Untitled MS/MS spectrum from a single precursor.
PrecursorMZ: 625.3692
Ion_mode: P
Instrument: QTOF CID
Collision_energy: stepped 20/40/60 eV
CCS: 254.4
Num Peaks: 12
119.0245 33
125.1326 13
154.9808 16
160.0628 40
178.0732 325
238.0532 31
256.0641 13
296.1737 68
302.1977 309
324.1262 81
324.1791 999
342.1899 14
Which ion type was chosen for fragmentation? [2M+Na]+
Give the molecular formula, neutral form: C16H23N5O
Moieties: amide; pyridine
Translate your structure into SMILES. CN(C(=O)c1ccc2[nH]nnc2n1)C1CCCC1C(C)(C)C
Title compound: N-(2-tert-butylcyclopentyl)-N-methyl-1H-[1,2,3]triazolo[4,5-b]pyridine-5-carboxamide
